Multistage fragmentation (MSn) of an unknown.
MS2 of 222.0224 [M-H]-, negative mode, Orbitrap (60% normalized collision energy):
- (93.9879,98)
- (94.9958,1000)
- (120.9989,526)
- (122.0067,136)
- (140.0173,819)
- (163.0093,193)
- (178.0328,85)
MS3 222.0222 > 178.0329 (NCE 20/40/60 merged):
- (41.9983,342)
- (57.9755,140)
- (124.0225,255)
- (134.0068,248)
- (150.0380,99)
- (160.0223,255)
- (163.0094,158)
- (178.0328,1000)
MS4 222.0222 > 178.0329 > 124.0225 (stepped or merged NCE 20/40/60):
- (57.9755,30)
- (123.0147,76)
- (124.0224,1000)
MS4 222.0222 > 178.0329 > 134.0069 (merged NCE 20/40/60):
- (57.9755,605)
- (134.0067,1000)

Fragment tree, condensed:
C10H8NO3S- -(CO2)-> C9H8NOS- -(C3H2O)-> C6H6NS-
C10H8NO3S- -(CO2)-> C9H8NOS- -(C2H4O)-> C7H4NS-
FORMULA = C10H9NO3S
SMILES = CC1Sc2ccc(C(=O)O)cc2NC1=O
